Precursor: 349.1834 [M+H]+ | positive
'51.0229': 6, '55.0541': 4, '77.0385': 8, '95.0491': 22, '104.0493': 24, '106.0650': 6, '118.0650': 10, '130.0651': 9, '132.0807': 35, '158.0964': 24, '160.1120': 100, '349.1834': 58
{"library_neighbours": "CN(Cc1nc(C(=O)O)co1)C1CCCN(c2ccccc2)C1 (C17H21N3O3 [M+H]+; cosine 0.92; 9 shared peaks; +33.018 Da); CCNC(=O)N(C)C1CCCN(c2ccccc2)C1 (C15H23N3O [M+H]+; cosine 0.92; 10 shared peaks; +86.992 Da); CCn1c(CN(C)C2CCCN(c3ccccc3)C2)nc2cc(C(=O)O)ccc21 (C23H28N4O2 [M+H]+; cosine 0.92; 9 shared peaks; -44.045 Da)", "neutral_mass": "348.1762", "formula": "C18H22F2N4O", "smiles": "CN(C(=O)c1ccnn1CC(F)F)C1CCCN(c2ccccc2)C1", "instrument": "Orbitrap ID-X, MSn scans merged into one pseudo-MS2", "collision_energy": "NCE 15/20/30/40/60 merged"}
